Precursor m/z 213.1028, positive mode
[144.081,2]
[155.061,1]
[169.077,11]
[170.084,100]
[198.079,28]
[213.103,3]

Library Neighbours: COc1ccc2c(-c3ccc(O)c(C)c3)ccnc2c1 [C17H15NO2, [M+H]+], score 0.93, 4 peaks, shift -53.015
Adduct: [M+H]+
Neutral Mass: 212.0950
Candidate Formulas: C5H14ClFN6 (+1.3 ppm), C13H12N2O (+2.6 ppm), C10H13FN2O2 (-2.7 ppm)
Formula: C13H12N2O
Fragments: 198.079 C12H10N2O+; 170.084 C11H10N2+; 169.077 C11H9N2+
Class: Alkaloids and derivatives > Harmala alkaloids
Np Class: Alkaloids; Tryptophan alkaloids
Name: Harmine
Smiles: COc1ccc2c(c1)[nH]c1c(C)nccc12
Main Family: Nitrariaceae
Instrument: Orbitrap ID-X
Collision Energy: 60% (normalized)
